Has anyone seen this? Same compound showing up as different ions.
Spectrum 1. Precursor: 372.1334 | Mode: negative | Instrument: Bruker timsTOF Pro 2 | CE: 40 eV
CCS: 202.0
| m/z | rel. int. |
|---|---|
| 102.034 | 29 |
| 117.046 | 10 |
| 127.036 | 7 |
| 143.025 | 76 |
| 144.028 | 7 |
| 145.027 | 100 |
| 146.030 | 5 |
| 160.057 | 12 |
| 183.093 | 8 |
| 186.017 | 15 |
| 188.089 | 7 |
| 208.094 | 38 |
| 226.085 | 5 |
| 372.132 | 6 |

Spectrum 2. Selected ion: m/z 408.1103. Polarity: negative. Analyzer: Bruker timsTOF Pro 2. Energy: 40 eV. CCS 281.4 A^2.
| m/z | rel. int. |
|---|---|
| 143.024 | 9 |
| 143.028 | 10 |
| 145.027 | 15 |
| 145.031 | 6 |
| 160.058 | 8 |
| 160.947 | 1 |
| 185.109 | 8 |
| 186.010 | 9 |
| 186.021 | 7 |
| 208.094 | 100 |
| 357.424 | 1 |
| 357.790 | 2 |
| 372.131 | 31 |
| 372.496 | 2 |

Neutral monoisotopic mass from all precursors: 373.1407 from 372.1334 as [M-H]-; 373.1409 from 408.1103 as [M+Cl]-.
Question: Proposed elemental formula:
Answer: C20H18F3N3O
Question: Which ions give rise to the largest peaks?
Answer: from the [M-H]- precursor, 208.094 C12H12F2N-, 145.027 C7H4F3-, 143.025 C8H3N2O-, 117.046 C7H5N2-, 102.034 C7H4N-
Question: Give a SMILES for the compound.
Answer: N#Cc1ccc(NC(=O)N2CCCCC2c2cccc(C(F)(F)F)c2)cc1
Question: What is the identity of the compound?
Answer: N-(4-cyanophenyl)-2-[3-(trifluoromethyl)phenyl]piperidine-1-carboxamide
